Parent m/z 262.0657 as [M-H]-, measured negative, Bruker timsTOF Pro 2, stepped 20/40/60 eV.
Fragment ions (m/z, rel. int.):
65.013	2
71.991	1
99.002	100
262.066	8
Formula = C12H13N3O2S
Precursor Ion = C12H12N3O2S-
Fragments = 99.002 C3H3N2S-
Groups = methoxy; urea; benzene ring; thiazole
Smiles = COc1cccc(CNC(=O)Nc2nccs2)c1
